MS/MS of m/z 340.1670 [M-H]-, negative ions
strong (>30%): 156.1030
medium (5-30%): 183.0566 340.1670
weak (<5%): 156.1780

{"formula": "C19H23N3O3", "fragments": "183.0566 C11H7N2O-, 156.1030 C8H14NO2-", "rdbe": "10", "name": "3-(1-{2-[4-(1H-pyrazol-1-yl)phenyl]acetyl}piperidin-3-yl)propanoic acid", "smiles": "O=C(O)CCC1CCCN(C(=O)Cc2ccc(-n3cccn3)cc2)C1", "instrument": "Bruker timsTOF Pro 2", "collision_energy": "stepped 20/40/60 eV", "ccs": "181.0"}
